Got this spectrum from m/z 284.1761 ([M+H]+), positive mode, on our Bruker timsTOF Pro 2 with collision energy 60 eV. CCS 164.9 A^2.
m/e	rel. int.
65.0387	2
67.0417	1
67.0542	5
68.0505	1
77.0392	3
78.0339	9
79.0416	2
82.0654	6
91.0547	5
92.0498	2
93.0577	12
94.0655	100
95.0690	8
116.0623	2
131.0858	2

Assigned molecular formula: C17H21N3O
Enter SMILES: Cn1ccc(CNC(=O)NC2(C)Cc3ccccc3C2)c1
